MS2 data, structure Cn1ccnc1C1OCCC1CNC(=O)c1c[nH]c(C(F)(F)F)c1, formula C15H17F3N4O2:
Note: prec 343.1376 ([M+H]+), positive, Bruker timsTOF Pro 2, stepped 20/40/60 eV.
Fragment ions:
(107.061,9); (122.084,12) [C7H10N2+]; (123.092,14) [C7H11N2+]; (133.076,9) [C8H9N2+]; (134.084,10) [C8H10N2+]; (135.092,23) [C8H11N2+]; (142.010,21) [C6H2F2NO+]; (147.092,9) [C9H11N2+]; (153.103,69) [C8H13N2O+]; (162.017,33) [C6H3F3NO+]; (165.103,29) [C9H13N2O+]; (343.139,100) [C15H18F3N4O2+]
